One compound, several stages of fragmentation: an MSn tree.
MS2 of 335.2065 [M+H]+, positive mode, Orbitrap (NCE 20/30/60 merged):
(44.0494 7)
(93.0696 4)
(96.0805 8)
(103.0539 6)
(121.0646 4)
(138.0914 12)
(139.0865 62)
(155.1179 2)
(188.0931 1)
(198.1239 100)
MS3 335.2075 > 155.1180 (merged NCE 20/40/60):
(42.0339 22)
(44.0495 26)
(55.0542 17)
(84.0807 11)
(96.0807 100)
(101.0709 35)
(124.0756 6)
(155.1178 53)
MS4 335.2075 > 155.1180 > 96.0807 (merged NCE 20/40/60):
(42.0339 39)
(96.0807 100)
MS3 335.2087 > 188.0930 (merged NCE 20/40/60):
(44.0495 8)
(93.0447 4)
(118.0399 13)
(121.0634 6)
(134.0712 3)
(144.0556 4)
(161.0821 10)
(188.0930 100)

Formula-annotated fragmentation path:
C17H27N4O3+ -(C9H12N2O2)-> C8H15N2O+ -(C2H5NO)-> C6H10N+
C17H27N4O3+ -(C6H15N2O2)-> C11H12N2O+
- Which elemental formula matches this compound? C17H26N4O3
- Any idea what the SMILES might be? N1(CC(=O)NC)CCC(NC(=O)N2CCC(c3ccco3)C2)CC1
